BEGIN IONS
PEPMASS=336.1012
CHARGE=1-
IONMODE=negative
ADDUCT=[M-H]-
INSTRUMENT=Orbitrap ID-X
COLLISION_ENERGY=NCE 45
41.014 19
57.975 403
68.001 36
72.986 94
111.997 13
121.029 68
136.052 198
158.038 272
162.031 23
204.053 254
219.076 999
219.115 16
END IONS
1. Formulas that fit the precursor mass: C18H15F4NO (-1.5 ppm), C19H11N7 (+2.6 ppm), C15H19N3O4S (-3.4 ppm); 33 CHNOPSFCl formulas within 5 ppm
2. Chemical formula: C15H19N3O4S
3. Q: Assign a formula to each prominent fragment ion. 121.029 C7H5O2-
4. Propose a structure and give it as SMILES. CCOCc1nnc(NC(=O)Cc2ccc(OC)c(OC)c2)s1
